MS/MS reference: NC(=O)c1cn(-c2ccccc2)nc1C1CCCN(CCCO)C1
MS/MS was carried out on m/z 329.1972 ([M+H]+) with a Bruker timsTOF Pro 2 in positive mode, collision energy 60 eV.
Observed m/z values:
TALL: 157.0773 [C10H9N2+]; 167.0729 [C12H9N+]; 182.0855 [C12H10N2+]; 194.0841 [C13H10N2+]; 195.0918 [C13H11N2+]; 209.1081 [C14H13N2+]; 210.1042 [C13H12N3+]
